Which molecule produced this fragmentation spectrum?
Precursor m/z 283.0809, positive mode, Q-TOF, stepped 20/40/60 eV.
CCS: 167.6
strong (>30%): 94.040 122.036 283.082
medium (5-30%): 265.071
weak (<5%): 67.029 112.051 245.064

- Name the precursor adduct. [M+H]+
- what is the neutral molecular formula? C12H9F3N4O
- Structural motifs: amide, aniline nitrogen, benzene ring, trifluoromethyl
- Suggested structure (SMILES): Nc1nccnc1C(=O)Nc1cccc(C(F)(F)F)c1
